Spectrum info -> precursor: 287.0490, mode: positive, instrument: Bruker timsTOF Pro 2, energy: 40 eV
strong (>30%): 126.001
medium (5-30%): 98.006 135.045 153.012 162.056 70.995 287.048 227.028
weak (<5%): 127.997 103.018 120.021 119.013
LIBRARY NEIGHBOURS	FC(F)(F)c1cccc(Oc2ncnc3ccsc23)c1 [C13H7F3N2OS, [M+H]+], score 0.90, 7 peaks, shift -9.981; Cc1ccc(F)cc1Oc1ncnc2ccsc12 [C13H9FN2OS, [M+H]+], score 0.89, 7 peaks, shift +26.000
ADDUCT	[M+H]+
FORMULA	C14H10N2O3S
FRAGMENTS	227.028 C12H7N2OS+, 153.012 C6H5N2OS+, 135.045 C8H7O2+
SMILES	c1ccc(C(=O)OC)cc1Oc1ncnc2ccsc12
